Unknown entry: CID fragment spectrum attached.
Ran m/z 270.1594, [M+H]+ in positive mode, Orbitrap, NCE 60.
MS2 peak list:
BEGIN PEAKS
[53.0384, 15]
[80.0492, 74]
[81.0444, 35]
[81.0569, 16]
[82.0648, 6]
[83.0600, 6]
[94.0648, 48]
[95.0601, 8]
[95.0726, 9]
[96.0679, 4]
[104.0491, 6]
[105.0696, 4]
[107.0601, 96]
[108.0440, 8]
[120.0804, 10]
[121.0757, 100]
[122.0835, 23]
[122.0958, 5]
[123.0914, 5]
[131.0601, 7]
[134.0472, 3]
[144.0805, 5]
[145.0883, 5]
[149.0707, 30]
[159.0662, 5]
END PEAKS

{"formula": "C16H19N3O", "smiles": "Cc1ccc(NC(=O)C2CC2c2cncn2C)cc1C"}
